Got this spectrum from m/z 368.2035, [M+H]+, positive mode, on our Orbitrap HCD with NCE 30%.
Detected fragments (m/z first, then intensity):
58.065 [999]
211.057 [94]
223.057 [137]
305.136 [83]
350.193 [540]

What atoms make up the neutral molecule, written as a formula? C23H29NOS. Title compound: 11-)2-)(dimethylamino)methyl(cyclohexyl(-6H-benzo)c()1(benzothiepin-11-ol. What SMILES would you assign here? CN(C)CC1CCCCC1C1(O)c2ccccc2CSc2ccccc21.
